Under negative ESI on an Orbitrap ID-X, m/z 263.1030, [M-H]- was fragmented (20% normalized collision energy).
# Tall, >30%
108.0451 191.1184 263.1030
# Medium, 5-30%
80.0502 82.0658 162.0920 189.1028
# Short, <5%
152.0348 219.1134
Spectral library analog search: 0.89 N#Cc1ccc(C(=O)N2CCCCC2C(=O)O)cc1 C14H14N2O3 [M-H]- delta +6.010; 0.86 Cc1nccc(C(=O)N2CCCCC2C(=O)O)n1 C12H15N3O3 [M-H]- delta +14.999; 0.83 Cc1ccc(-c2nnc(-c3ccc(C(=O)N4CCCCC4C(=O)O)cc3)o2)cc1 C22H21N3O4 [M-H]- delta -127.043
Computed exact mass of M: 264.1110
Which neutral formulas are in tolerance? C8H17ClN6O2 (+0.5 ppm), C14H17FN2S (+2.4 ppm), C13H16N2O4 (-2.8 ppm); 9 CHNOPSFCl formulas within 5 ppm
What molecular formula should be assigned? C13H16N2O4
Annotate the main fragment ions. 191.1184 C11H15N2O-; 108.0451 C6H6NO-; 82.0658 C5H8N-
Q: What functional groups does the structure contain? carboxylic acid; amide; pyridine; piperidine
Enter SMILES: Cn1ccc(C(=O)N2CCCCC2C(=O)O)cc1=O
Compound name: 1-(1-methyl-2-oxo-1,2-dihydropyridine-4-carbonyl)piperidine-2-carboxylic acid
